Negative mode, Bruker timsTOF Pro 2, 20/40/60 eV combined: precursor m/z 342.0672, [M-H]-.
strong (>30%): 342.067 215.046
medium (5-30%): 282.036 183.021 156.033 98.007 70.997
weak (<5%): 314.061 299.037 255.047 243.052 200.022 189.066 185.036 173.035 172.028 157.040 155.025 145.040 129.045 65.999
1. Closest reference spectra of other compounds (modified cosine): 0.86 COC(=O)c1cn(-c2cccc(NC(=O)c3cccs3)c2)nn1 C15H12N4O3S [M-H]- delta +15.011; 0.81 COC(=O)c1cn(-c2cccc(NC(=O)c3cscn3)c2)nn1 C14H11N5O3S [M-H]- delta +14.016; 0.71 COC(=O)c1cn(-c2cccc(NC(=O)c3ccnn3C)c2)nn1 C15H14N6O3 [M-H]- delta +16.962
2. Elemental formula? C15H13N5O3S
3. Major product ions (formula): 185.036 C10H5N2O2-, 183.021 C10H3N2O2-, 98.007 C4H4NS-
4. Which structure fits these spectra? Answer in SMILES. COC(=O)c1cn(-c2cccc(NC(=O)c3scnc3C)c2)nn1
